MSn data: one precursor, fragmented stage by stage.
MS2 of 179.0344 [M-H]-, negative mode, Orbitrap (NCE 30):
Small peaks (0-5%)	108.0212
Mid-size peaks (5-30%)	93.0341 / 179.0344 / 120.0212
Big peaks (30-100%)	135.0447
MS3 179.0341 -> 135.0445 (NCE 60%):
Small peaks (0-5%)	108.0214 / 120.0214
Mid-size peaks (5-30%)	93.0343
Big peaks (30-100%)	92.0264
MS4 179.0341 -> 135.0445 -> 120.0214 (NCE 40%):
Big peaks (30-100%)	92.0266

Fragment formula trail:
C9H7O4- -(CO2)-> C8H7O2- -(CH3)-> C7H4O2-
1. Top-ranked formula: C9H8O4
2. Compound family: Organic oxygen compounds > Organooxygen compounds > Carbonyl compounds
3. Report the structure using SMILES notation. CC(=O)c1ccc(O)c(C(=O)O)c1
4. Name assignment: 5-Acetylsalicylic acid
